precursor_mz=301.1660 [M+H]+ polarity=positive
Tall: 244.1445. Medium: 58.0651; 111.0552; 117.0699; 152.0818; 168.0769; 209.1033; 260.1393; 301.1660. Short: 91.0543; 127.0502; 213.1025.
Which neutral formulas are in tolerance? C16H20N4O2 (+0.3 ppm), C10H26Cl2N6 (-2.9 ppm), C11H21ClN8 (+3.2 ppm), C15H24O6 (+4.8 ppm); 13 CHNOPSFCl formulas within 5 ppm. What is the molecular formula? C16H20N4O2. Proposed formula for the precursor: C16H21N4O2+. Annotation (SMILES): C1(Cc2ccccc2)CN(C(=O)c2nonc2C)CCN1C. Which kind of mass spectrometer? Orbitrap ID-X. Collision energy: 30% (normalized).
